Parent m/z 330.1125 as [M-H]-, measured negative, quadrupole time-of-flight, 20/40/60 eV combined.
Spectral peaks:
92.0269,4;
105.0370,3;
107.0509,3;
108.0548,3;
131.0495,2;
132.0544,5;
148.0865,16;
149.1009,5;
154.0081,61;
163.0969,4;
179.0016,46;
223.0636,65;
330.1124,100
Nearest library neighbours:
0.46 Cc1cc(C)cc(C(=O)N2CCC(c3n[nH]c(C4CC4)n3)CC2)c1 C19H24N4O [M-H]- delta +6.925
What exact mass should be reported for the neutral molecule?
331.1200
Candidate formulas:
C16H18ClN5O (-0.6 ppm), C9H23ClN5O4P (+6.5 ppm), C15H23FNO2PS (+8.0 ppm), C8H19ClFN7O4 (+8.1 ppm), C14H19F2N3O2S (+9.6 ppm); 57 CHNOPSFCl formulas within 10 ppm
Formula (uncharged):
C16H18ClN5O
Candidate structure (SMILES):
CC(C)N(Cc1c[nH]cn1)Cc1nnc(-c2ccccc2Cl)o1
